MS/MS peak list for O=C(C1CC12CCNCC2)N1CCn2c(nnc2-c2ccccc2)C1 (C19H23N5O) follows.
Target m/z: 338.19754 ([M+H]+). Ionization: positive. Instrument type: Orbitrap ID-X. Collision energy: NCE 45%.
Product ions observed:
strong (>30%): 201.11350 [C11H13N4+]
medium (5-30%): 44.04946 [C2H6N+] 81.06976 [C6H9+] 93.06976 [C7H9+] 109.06469 [C7H9O+] 110.09634 [C7H12N+] 138.09132 [C8H12NO+] 176.08188 199.09804 [C11H11N4+] 309.17120 [C18H21N4O+]
weak (<5%): 68.04933 [C4H6N+] 79.05406 [C6H7+] 112.11180 [C7H14N+] 120.08070 [C8H10N+] 158.07135 [C9H8N3+] 184.08716 [C11H10N3+]
